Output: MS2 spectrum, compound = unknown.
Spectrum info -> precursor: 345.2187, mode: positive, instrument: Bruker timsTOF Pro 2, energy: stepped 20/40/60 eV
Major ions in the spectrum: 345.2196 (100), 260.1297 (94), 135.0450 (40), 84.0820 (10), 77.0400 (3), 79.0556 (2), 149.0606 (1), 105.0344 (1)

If [M+H]+ is correct, the neutral compound is 345.2187 - 1.0073 = 344.2114 Da.
Note: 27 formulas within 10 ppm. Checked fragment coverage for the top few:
C17H29FN2O4 +0.8 ppm, 100%
C13H28N8OS +2.2 ppm, 100%
C20H28N2O3 +4.2 ppm, 100%
C17H30ClFN4 -8.4 ppm, 100%
Equal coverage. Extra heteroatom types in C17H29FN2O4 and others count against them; C20H28N2O3 stands (+4.2 ppm, RDBE 8).
Which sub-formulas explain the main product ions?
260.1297 C15H18NO3+, loss of piperidine (C5H11N)
135.0450 C8H7O2+, loss of C12H22N2O
84.0820 C5H10N+, loss of C15H19NO3; tetrahydropyridinium (piperidine type)
It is 3-(1,3-dioxaindan-4-yl)-1-{2-[(piperidin-1-yl)methyl]pyrrolidin-1-yl}propan-1-one, C20H28N2O3; SMILES string O=C(CCc1cccc2c1OCO2)N1CCCC1CN1CCCCC1.
Stereochemistry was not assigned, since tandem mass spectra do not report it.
